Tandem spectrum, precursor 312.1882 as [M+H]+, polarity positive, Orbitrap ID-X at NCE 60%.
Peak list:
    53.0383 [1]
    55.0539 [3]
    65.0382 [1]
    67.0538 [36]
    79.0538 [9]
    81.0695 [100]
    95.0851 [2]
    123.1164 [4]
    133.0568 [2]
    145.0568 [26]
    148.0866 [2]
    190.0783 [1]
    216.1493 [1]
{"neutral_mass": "311.1809", "precursor_ion": "C16H24F2N3O+", "fragments": "145.0568 C6H7F2N2+, 123.1164 C9H15+, 81.0695 C6H9+, 79.0538 C6H7+, 67.0538 C5H7+", "formula": "C16H23F2N3O", "rdbe": "6", "groups": "amide, pyrazole", "smiles": "FC(F)c1cc(C)n(CC(=O)NC(C)C2CC3CCC2C3)n1"}
